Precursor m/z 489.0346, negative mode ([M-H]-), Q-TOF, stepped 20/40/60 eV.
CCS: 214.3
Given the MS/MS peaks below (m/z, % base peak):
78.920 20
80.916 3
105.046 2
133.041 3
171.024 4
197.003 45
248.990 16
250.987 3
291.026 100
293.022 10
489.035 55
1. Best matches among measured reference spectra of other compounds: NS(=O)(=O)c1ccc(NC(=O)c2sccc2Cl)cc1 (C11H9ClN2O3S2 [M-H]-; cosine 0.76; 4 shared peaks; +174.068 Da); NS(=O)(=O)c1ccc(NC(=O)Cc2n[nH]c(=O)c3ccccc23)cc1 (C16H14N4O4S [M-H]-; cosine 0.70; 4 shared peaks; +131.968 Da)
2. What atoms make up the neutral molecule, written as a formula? C19H19BrN6O3S
3. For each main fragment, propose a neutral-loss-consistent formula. 291.026 C12H12BrN4-, 197.003 C7H5N2O3S-, 171.024 C6H7N2O2S-, 133.041 C7H5N2O-, 78.920 Br-
4. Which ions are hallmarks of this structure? 78.920 = bromide
5. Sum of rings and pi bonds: 13
6. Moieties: sulfonamide; urea; benzene ring; aryl bromide
7. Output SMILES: NS(=O)(=O)c1ccc(NC(=O)N2CCn3c(Cc4cccc(Br)c4)nnc3C2)cc1
8. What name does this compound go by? 3-[(3-bromophenyl)methyl]-N-(4-sulfamoylphenyl)-5H,6H,7H,8H-[1,2,4]triazolo[4,3-a]pyrazine-7-carboxamide
